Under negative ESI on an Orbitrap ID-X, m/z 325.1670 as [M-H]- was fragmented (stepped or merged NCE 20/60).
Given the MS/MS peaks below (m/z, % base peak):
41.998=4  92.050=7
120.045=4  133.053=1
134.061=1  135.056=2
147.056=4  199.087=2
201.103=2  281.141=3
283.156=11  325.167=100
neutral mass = 326.1743
neutral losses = C2H2O (ketene) to 283.156
formula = C18H22N4O2
rdbe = 10
groups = amide; benzene ring; piperidine; pyrazole
smiles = CC(=O)Nc1ccc(C(=O)N2CCCC(c3cnn(C)c3)C2)cc1
